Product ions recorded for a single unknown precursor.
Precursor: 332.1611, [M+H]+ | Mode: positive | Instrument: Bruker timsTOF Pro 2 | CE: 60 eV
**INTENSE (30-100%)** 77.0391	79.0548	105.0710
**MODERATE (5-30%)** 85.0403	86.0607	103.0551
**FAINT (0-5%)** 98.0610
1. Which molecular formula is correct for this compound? C17H21N3O4
2. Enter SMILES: o1c(C)nnc1C1COCCN1C(=O)COCCc1ccccc1
3. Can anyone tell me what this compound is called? 1-[3-(5-methyl-1,3,4-oxadiazol-2-yl)morpholin-4-yl]-2-(2-phenylethoxy)ethan-1-one
